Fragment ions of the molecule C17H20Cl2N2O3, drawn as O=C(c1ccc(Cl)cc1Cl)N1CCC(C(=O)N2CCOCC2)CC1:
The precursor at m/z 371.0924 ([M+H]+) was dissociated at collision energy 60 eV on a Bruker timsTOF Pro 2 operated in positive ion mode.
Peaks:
# major (over 30%)
144.961 [C6H3Cl2+] 172.956 [C7H3Cl2O+]
# moderate (5 to 30%)
108.984 [C6H2Cl+]
# minor (up to 5%)
88.076 [C4H10NO+]
CCS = 182.1
